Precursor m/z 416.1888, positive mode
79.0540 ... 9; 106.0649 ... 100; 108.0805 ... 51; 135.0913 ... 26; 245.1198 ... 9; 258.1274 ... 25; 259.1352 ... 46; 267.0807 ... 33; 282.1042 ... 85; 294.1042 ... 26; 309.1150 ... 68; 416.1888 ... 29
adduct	[M+H]+
formula	C26H26ClN3
precursor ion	C26H27ClN3+
class	Benzocycloheptapyridines
smiles	Cc1cncc(CN2CCC(=C3c4ccc(Cl)cc4CCc4cccnc43)CC2)c1
name	Rupatadine
instrument	Orbitrap ID-X
collision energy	merged NCE 20/30/60
